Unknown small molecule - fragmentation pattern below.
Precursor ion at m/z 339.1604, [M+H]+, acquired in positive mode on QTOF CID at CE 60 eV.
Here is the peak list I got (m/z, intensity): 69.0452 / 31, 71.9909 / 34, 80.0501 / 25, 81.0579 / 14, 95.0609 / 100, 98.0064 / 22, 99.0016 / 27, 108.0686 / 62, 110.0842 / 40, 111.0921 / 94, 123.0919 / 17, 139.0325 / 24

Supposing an [M+H]+ ion, M works out to 339.1604 - 1.0073 = 338.1531 Da.
Mass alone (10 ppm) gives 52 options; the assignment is C14H22N6O2S, error +1.9 ppm, RDBE 7.
The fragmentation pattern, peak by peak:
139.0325 C6H7N2S+, loss of C8H16N4O2
111.0921 C6H11N2+, loss of C8H12N4O2S
110.0842 C6H10N2+, loss of C8H13N4O2S
108.0686 C6H8N2+, loss of C8H15N4O2S
On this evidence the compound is 5-({[1,5-bis(propan-2-yl)-1H-imidazol-2-yl]sulfonyl}methyl)-1-cyclopropyl-1H-1,2,3,4-tetrazole (C14H22N6O2S), SMILES CC(C)c1cnc(S(=O)(=O)Cc2nnnn2C2CC2)n1C(C)C.
